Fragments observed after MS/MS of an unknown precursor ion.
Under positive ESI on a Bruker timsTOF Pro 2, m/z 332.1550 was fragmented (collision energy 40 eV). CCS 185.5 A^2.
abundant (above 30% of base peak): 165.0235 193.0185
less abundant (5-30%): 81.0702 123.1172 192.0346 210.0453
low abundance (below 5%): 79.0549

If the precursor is [M+H]+, then M = 332.1550 - 1.0073 = 331.1477 Da.
Q: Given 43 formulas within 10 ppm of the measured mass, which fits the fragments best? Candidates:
C17H27Cl2NO +2.3 ppm, 100%
C16H21N5OS +3.1 ppm, 100%
C13H19F2N5O3 +6.4 ppm, 100%
Product-ion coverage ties C16H21N5OS with C17H27Cl2NO; formula assigned as C16H21N5OS (+3.1 ppm, RDBE 9).
Diagnostic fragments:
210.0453 C7H8N5OS+, loss of C9H14
193.0185 C7H5N4OS+, loss of C9H17N
192.0346 C7H6N5S+, loss of C9H16O
165.0235 C6H5N4S+, loss of C10H17NO
123.1172 C9H15+, loss of C7H7N5OS
81.0702 C6H9+, loss of C10H13N5OS
Putative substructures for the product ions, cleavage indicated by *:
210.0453 *NC(=O)Cc1csc(-c2nnc[nH]2)n1
193.0185 *C(=O)Cc1csc(-c2nnc[nH]2)n1
165.0235 *Cc1csc(-c2nnc[nH]2)n1
123.1172 *C(C)C1CC2CCC1C2
Result: N-(1-{bicyclo[2.2.1]heptan-2-yl}ethyl)-2-[2-(4H-1,2,4-triazol-3-yl)-1,3-thiazol-4-yl]acetamide | C16H21N5OS | CC(NC(=O)Cc1csc(-c2nnc[nH]2)n1)C1CC2CCC1C2
